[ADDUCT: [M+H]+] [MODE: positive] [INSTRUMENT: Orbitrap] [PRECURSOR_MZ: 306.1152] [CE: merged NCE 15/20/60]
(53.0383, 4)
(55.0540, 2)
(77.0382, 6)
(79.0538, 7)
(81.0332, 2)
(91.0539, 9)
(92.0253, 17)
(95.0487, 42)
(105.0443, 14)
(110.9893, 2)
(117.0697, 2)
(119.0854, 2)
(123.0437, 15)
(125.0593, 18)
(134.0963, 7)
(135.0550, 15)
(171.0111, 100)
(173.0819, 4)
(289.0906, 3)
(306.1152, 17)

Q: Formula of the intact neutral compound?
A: C16H19NO3S
Q: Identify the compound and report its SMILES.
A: COc1ccc(S(=O)(=O)NCCCc2ccccc2)cc1
